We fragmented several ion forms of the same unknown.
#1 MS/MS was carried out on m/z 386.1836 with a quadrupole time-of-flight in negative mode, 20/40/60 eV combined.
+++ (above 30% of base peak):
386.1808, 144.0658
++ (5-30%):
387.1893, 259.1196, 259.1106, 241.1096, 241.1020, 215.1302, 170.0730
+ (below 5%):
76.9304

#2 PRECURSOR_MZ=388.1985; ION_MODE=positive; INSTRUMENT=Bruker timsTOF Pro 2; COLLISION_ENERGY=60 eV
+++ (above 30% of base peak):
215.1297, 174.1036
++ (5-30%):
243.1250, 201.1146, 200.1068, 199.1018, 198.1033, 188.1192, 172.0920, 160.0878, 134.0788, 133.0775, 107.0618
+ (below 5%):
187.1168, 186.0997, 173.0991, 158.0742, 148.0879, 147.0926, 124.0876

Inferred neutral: 387.1909 from 386.1836 as [M-H]-; 387.1912 from 388.1985 as [M+H]+
Question: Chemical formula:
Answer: C19H25N5O4
Question: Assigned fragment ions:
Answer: from the [M+H]+ precursor, 201.1146 C11H13N4+; 198.1033 C12H12N3+; 188.1192 C11H14N3+; 174.1036 C10H12N3+; 107.0618 C6H7N2+
Question: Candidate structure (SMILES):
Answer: Cc1cc(C)nc(-n2nc(C)c(CC(=O)N3CCOC(CC(=O)O)C3)c2C)n1
